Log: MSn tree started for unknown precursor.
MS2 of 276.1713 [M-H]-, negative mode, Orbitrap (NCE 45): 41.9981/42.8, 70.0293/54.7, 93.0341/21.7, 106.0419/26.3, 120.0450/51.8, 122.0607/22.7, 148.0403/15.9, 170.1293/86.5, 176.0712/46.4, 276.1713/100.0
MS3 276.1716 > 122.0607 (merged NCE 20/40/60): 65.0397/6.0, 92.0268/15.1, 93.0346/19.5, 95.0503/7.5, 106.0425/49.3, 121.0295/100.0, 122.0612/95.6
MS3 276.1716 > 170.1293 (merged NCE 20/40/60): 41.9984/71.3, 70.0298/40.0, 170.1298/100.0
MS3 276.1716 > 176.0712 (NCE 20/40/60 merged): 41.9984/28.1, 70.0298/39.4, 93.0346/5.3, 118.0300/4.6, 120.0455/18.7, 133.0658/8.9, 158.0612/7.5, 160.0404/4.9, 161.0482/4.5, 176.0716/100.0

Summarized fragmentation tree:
C15H22N3O2- -(C8H14N2O)-> C7H8NO-
C15H22N3O2- -(C7H6O)-> C8H16N3O-
C15H22N3O2- -(C5H12N2)-> C10H10NO2-
Formula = C15H23N3O2
Smiles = CC(C(=O)NCc1cccc(O)c1)N1CCN(C)CC1
